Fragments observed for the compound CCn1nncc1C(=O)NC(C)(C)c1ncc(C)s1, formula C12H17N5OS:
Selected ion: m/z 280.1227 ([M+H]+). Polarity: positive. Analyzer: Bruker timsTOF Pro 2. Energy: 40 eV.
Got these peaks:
# Peak m/z,int,assignment
68.014,0.040,
73.011,0.120,
100.022,0.083,C4H6NS+
112.022,0.021,
140.053,1.000,C7H10NS+
181.109,0.030,C8H13N4O+
